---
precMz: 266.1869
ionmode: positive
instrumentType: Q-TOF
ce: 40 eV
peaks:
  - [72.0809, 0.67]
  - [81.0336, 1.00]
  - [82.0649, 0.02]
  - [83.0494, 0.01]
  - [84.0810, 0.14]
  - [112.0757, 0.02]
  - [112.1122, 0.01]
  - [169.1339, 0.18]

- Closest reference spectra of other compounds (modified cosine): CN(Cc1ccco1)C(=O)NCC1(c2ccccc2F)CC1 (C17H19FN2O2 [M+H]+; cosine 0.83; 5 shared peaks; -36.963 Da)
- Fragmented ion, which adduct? [M+H]+
- Formula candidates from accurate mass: C7H23N9S (-0.3 ppm), C11H24FN3O3 (-2.1 ppm), C14H23N3O2 (+2.2 ppm), C12H28NO3P (-4.0 ppm), C7H20FN9O (+8.1 ppm); 7 CHNOPSFCl formulas within 10 ppm
- Which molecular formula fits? C14H23N3O2
- SMILES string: CCN(C)CC1CCN(C(=O)NCc2ccco2)C1
- Exam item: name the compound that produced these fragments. 3-{[ethyl(methyl)amino]methyl}-N-[(furan-2-yl)methyl]pyrrolidine-1-carboxamide
